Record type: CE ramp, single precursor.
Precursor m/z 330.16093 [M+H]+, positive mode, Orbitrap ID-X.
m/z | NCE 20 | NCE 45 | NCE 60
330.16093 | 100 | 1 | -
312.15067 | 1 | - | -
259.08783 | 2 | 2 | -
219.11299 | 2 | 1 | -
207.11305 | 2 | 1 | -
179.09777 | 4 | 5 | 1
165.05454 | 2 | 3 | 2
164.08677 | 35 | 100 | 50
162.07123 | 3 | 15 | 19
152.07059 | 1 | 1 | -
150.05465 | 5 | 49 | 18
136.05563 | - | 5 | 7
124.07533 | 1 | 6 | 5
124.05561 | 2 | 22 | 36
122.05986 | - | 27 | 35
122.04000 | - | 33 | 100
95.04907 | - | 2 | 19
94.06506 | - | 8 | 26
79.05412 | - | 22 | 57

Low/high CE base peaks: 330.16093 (C18H21FN3O2+) / 122.04000 (C7H5FN+).
Question: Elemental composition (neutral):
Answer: C18H20FN3O2
Question: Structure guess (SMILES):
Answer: CCc1cc(C(=O)NC2CCN(c3ccccc3F)C2)cc(=O)[nH]1
